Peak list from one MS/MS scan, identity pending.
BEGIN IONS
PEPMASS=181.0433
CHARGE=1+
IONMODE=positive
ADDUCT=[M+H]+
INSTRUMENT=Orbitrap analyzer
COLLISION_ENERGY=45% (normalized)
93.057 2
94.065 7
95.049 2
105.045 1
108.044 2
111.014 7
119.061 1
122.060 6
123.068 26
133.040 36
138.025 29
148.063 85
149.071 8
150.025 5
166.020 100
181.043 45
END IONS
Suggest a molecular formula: C8H8N2OS. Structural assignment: COc1ccc2[nH]c(=S)[nH]c2c1.
